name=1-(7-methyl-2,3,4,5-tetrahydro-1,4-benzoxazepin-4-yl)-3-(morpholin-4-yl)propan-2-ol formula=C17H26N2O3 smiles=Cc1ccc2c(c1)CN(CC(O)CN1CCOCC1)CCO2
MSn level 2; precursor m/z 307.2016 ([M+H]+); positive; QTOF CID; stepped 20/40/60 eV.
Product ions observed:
100.076 59 C5H10NO+
119.086 4 C9H11+
144.103 66 C7H14NO2+
147.081 3 C10H11O+
176.108 12 C11H14NO+
187.145 4 C9H19N2O2+
220.134 45 C13H18NO2+
307.202 100 C17H27N2O3+
